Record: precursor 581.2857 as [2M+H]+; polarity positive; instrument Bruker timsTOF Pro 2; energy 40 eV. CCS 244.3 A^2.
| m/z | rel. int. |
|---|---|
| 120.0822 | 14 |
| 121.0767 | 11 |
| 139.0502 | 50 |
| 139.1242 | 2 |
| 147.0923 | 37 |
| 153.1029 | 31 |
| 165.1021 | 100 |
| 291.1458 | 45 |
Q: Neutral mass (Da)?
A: 290.1379
Q: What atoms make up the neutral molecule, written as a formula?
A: C14H18N4O3
Q: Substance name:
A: rac-5-methyl-N-{[(2R,3S)-2-(1H-pyrazol-4-yl)oxan-3-yl]methyl}-1,3-oxazole-4-carboxamide
Q: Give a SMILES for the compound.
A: Cc1ocnc1C(=O)NCC1CCCOC1c1cn[nH]c1
